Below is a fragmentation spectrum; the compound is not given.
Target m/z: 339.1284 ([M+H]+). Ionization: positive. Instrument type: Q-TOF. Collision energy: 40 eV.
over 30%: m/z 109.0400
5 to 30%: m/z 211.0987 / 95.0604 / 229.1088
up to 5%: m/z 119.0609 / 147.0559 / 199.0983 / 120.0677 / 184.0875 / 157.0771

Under [M+H]+, neutral M equals 339.1284 - 1.0073 = 338.1211 Da.
Mass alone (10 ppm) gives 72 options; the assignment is C18H18N4OS, error +2.9 ppm, RDBE 12.
Annotated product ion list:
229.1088 C12H13N4O+, loss of C6H6S
211.0987 C12H11N4+, loss of C6H8OS
119.0609 C7H7N2+, loss of C11H12N2OS
109.0400 C5H5N2O+, loss of C13H14N2S
Record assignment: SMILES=Cn1nccc1C(=O)Nc1ccccc1N1CCc2sccc2C1; formula=C18H18N4OS
